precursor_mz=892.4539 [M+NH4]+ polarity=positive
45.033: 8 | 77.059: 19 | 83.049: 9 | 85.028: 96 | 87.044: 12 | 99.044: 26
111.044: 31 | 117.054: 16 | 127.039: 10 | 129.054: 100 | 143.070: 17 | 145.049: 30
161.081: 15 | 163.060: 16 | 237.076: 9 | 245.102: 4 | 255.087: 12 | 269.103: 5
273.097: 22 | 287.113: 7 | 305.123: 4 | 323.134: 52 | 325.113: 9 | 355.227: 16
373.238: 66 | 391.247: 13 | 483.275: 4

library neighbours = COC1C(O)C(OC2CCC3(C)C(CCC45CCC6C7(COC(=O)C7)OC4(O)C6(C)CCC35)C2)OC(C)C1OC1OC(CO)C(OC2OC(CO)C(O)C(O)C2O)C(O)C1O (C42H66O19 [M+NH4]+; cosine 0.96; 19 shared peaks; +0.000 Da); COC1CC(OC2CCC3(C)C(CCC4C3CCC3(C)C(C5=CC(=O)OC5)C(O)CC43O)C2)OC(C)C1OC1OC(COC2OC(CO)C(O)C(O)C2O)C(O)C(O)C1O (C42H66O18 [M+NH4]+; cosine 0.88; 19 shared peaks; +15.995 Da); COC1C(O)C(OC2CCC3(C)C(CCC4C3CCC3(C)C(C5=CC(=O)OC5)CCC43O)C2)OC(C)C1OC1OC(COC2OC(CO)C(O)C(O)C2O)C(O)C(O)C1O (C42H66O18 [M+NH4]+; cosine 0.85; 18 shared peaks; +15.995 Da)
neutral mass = 874.4198
formula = C42H66O19
class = Lipids and lipid-like molecules > Steroids and steroid derivatives > Steroid lactones
smiles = COC1C(O)C(OC2CCC3(C)C(CCC4C3CCC35COC6(COC(=O)C6)C3CCC45O)C2)OC(C)C1OC1OC(CO)C(OC2OC(CO)C(O)C(O)C2O)C(O)C1O
instrument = Orbitrap ID-X
collision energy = 20% (normalized)
